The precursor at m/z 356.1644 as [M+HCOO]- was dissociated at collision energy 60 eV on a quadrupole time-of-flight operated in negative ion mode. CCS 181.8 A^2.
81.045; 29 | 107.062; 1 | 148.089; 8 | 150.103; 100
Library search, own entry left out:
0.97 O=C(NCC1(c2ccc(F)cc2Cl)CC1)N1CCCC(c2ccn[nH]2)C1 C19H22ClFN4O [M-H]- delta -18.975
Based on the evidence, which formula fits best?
C15H25N3O2S
Major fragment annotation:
150.103 C8H12N3-; 148.089 C8H10N3-; 81.045 C4H5N2-
Predicted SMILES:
C1(C)CC(C)(CS(=O)(=O)N2CCCC(c3ccn[nH]3)C2)C1
